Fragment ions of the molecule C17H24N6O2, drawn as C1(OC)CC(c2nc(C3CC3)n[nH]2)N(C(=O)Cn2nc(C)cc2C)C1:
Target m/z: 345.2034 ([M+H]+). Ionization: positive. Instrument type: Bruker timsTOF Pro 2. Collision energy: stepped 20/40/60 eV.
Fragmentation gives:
High (>30%) at m/z 109.0768 [C6H9N2+] 209.1405 [C10H17N4O+] 345.2034 [C17H25N6O2+].
Mid (5-30%) at m/z 110.0731 [C5H8N3+] 136.0877 [C7H10N3+] 137.0724 [C7H9N2O+] 160.0877 [C9H10N3+] 210.1309 249.1354 [C12H17N4O2+].
Low (<5%) at m/z 82.0658 [C5H8N+] 100.0768 [C5H10NO+] 177.1140 [C9H13N4+].
Ion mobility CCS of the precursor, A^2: 184.6
